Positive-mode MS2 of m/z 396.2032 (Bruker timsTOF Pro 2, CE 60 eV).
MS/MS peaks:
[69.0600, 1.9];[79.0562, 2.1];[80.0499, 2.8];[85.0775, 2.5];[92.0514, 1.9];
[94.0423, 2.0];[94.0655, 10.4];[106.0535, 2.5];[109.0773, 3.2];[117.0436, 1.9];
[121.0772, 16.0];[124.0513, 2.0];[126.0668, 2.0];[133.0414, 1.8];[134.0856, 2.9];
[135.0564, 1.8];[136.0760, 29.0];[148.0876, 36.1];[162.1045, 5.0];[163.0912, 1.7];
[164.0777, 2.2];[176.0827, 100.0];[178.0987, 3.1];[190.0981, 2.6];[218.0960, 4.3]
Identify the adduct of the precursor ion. [M+H]+
Which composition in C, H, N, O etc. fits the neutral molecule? C21H25N5O3
What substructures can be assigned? amide; phenol; aniline nitrogen; benzene ring; piperazine; pyrazole; pyrimidine
Deduced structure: Cc1nc2cc(O)nn2c(C)c1CCC(=O)N1CCN(c2ccccc2O)CC1
Substance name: 3-{2-hydroxy-5,7-dimethylpyrazolo[1,5-a]pyrimidin-6-yl}-1-[4-(2-hydroxyphenyl)piperazin-1-yl]propan-1-one
